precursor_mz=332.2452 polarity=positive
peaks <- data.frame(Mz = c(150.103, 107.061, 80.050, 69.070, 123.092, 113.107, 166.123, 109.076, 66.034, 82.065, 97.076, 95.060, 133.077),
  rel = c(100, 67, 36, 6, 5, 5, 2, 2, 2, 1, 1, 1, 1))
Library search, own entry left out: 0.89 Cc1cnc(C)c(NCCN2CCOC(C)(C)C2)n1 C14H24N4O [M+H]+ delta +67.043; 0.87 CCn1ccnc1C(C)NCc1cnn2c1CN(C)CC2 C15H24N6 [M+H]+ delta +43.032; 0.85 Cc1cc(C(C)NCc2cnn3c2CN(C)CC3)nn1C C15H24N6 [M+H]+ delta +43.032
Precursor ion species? [M+H]+
Candidate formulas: C15H30FN5O2 (-1.3 ppm), C18H29N5O (+2.2 ppm), C16H34N3O2P (-2.8 ppm), C17H33NO5 (+6.2 ppm); 8 CHNOPSFCl formulas within 10 ppm
Neutral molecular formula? C18H29N5O
Assign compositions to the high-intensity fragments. 150.103 C8H12N3+; 123.092 C7H11N2+; 107.061 C6H7N2+; 80.050 C5H6N+; 69.070 C5H9+
Molecule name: N-[2-(4-cyclopentanecarbonylpiperazin-1-yl)ethyl]-3,6-dimethylpyrazin-2-amine
Top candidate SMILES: Cc1cnc(C)c(NCCN2CCN(C(=O)C3CCCC3)CC2)n1
MS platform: Bruker timsTOF Pro 2
Collision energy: 60 eV
Collision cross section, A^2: 186.8
